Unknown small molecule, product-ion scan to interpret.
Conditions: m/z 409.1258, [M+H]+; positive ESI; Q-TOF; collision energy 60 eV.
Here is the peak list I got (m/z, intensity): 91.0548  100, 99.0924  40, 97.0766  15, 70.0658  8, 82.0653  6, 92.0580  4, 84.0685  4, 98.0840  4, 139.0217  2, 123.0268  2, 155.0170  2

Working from [M+H]+: M = 409.1258 - 1.0073 = 408.1185 Da.
Taking C19H24N2O4S2 from the 205 candidates at 10 ppm (+1.9 ppm error, RDBE 9).
Peak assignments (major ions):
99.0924 C5H11N2+, loss of C14H14O4S2
98.0840 C5H10N2+, loss of C14H15O4S2
97.0766 C5H9N2+, loss of C14H16O4S2
91.0548 C7H7+, loss of C12H18N2O4S2
82.0653 C5H8N+, loss of C14H17NO4S2
70.0658 C4H8N+, loss of C15H17NO4S2
Fragmentation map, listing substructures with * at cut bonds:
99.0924 *N1CCN(*)C(C)C1
98.0840 *N1CCN(*)C(C)C1
97.0766 *N1CCN(*)C(C)C1
The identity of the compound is Cc1ccc(S(=O)(=O)N2CCN(S(=O)(=O)c3ccc(C)cc3)C(C)C2)cc1, formula C19H24N2O4S2.
